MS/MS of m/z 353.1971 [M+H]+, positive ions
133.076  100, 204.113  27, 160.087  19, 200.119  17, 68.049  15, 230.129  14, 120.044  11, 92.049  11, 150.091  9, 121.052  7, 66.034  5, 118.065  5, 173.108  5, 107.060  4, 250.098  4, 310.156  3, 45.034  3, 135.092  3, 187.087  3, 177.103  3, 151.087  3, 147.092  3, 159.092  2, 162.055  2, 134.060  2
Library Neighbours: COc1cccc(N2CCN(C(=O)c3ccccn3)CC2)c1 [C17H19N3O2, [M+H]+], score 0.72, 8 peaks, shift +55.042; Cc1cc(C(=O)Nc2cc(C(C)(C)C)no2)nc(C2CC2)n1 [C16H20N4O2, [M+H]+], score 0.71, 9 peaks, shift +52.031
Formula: C20H24N4O2
Fragments: 204.113 C11H14N3O+; 160.087 C9H10N3+; 133.076 C8H9N2+
Rdbe: 11
Smiles: c1(C(=O)N2CCN(c3ccccc3OC)CC2)cc(C)nc(C2CC2)n1
Instrument: Orbitrap ID-X
Collision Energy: 60% (normalized)
